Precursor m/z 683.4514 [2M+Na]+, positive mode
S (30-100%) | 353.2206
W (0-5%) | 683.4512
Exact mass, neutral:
330.2307
State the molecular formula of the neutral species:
C20H30N2O2
Q: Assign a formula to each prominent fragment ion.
353.2206 C20H30N2NaO2+
MS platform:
Bruker timsTOF Pro 2
Energy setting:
20 eV
CCS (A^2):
269.6
